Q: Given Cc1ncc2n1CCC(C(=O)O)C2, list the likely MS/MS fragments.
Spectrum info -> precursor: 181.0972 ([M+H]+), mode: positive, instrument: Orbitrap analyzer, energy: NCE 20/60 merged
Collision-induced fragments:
<pre>
1) [67.0539, 0.08]
2) [68.0492, 0.02]
3) [94.0649, 0.19]
4) [95.0489, 0.02]
5) [95.0601, 0.17]
6) [96.0679, 0.02]
7) [135.0915, 0.08]
8) [181.0971, 1.00]
</pre>
